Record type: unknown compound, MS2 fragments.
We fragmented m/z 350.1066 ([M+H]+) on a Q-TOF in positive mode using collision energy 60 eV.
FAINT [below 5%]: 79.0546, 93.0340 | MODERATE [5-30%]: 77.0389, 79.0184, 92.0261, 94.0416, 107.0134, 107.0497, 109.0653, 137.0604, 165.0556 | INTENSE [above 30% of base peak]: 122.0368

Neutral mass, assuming [M+H]+: 350.1066 - 1.0073 = 349.0993 Da.
83 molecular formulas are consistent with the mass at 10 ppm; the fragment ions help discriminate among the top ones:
C10H19N7O3S2 +0.7 ppm, 100%
C18H15N5OS -1.2 ppm, 100%
C17H19NO5S +2.7 ppm, 100%
C13H19NO10 -4.5 ppm, 100%
C17H19NO5S and C13H19NO10 explain the fragments about equally well. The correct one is C17H19NO5S (+2.7 ppm, RDBE 9).
Assigned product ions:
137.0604 C8H9O2+, loss of C9H11NO3S
122.0368 C7H6O2+, loss of C10H14NO3S
107.0497 C7H7O+, loss of C10H13NO4S
92.0261 C6H4O+, loss of C11H16NO4S
77.0389 C6H5+, loss of C11H15NO5S; phenyl
Fragment-to-structure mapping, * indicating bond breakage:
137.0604 *c1cc(OC)cc(OC)c1
77.0389 *c1ccccc1
Compound: COc1cc(OC)cc(C(=O)NCCS(=O)(=O)c2ccccc2)c1; Formula: C17H19NO5S
